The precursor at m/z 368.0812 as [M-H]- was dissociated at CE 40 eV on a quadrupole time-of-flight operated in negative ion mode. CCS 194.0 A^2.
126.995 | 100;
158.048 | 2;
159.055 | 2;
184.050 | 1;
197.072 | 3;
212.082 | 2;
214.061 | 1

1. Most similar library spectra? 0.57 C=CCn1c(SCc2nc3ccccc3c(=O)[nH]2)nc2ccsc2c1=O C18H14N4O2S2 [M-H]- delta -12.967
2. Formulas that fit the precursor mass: C10H18ClFN7O3P (+0.9 ppm), C19H16ClN3O3 (+1.2 ppm), C14H19ClF3N3OS (-1.3 ppm), C10H20F4N3O3PS (-3.9 ppm), C19H19Cl2F2N (+6.0 ppm); 130 CHNOPSFCl formulas within 10 ppm
3. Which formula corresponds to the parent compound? C19H16ClN3O3
4. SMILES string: Cc1ccc2c(O)c(C(=O)N3CC(Oc4ccccc4Cl)C3)cnc2n1
